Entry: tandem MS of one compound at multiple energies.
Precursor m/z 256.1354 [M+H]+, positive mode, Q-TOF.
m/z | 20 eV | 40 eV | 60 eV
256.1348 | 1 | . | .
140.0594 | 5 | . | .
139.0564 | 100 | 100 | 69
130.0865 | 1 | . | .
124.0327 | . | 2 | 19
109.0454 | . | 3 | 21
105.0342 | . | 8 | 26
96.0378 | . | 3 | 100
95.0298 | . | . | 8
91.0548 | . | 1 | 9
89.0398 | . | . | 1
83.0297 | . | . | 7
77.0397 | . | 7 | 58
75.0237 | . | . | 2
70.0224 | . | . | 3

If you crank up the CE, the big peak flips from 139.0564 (C8H8FO+) to 96.0378 (C6H5F+).
1. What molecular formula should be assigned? C13H18FNO3
2. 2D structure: Fc1cc(CN(CC)C(=O)COC)ccc1OC
3. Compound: N-ethyl-N-[(3-fluoro-4-methoxyphenyl)methyl]-2-methoxyacetamide
